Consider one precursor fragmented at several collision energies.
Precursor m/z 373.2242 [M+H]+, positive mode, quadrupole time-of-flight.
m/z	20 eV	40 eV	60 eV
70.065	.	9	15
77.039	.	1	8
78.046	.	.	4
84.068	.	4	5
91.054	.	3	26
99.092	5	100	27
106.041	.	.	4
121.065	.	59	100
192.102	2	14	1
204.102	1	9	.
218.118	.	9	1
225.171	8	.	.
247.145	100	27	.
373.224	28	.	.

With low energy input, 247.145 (C14H19N2O2+) is the prominent product ion; with high energy input, 121.065 (C8H9O+) is.
Fragments	247.145 C14H19N2O2+; 192.102 C11H14NO2+; 121.065 C8H9O+; 99.092 C5H11N2+; 91.054 C7H7+; 70.065 C4H8N+
Formula	C20H28N4O3
Smiles	COc1cccc(CC(=O)N2CCN(Cc3noc(CC(C)C)n3)CC2)c1
Name	2-(3-methoxyphenyl)-1-(4-{[5-(2-methylpropyl)-1,2,4-oxadiazol-3-yl]methyl}piperazin-1-yl)ethan-1-one
